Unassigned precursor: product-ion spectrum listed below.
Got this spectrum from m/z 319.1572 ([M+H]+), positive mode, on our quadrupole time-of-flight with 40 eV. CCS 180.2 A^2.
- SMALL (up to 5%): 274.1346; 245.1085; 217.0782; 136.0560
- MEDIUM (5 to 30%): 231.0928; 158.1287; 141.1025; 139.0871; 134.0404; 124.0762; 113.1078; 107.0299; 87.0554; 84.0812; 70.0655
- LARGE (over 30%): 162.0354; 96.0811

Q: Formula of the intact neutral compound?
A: C16H19FN4O2
Q: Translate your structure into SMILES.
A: NC(=O)CN1CCC(NC(=O)c2cc3c(F)cccc3[nH]2)CC1
